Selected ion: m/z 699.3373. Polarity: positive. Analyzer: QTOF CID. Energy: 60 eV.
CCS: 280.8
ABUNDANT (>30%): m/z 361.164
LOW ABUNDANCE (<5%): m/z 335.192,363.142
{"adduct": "[2M+Na]+", "neutral_mass": "338.1743", "formula": "C19H22N4O2", "fragments": "361.164 C19H22N4NaO2+"}
